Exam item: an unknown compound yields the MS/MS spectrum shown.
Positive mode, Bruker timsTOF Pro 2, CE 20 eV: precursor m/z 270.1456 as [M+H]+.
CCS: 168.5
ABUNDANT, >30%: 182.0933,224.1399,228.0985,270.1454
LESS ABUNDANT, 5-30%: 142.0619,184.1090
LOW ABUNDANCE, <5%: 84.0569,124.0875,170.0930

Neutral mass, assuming [M+H]+: 270.1456 - 1.0073 = 269.1383 Da.
16 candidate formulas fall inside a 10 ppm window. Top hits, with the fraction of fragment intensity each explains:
C12H19N3O4 +2.9 ppm, 100%
C10H24NO5P -3.3 ppm, 100%
C11H24ClNO4 -3.9 ppm, 85%
C7H20ClN7O2 +6.0 ppm, 90%
Result: C12H19N3O4 (+2.9 ppm, RDBE 5). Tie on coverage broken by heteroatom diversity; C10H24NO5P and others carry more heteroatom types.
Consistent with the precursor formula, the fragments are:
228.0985 C9H14N3O4+, loss of propene (C3H6)
224.1399 C11H18N3O2+, loss of formic acid (or H2O + CO) (CH2O2)
184.1090 C8H14N3O2+, loss of C4H6O2
182.0933 C8H12N3O2+, loss of C4H8O2
142.0619 C5H8N3O2+, loss of C7H12O2
Likely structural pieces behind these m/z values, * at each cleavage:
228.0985 *OCC(=O)Nc1cnn(C(C)(C)C(=O)O)c1
224.1399 *C(C)(C)n1cc(NC(=O)COC(C)C)cn1
184.1090 *n1cc(NC(=O)COC(C)C)cn1
182.0933 *n1cc(NC(=O)COC(C)C)cn1
Note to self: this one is CC(C)OCC(=O)Nc1cnn(C(C)(C)C(=O)O)c1, C12H19N3O4.
